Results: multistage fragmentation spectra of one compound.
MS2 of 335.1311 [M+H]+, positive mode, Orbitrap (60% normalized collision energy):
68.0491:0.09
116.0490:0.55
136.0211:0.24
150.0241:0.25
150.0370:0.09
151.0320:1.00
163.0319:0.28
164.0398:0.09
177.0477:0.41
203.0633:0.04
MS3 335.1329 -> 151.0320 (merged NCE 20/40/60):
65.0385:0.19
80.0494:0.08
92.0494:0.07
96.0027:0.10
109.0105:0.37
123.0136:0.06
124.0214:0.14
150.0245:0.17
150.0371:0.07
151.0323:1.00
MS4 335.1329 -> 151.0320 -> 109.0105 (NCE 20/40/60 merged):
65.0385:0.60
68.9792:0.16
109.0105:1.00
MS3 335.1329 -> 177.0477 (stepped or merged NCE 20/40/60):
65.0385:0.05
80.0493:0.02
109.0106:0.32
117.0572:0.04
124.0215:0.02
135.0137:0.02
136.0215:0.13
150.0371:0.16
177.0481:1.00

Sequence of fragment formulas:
C19H19N4S+ -(C12H12N2)-> C7H7N2S+ -(CH2N2)-> C6H5S+
C19H19N4S+ -(C10H10N2)-> C9H9N2S+
1. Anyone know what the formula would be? C19H18N4S
2. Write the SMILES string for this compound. n1c(N2CCN(Cc3ccc(C#N)cc3)CC2)sc2ccccc12
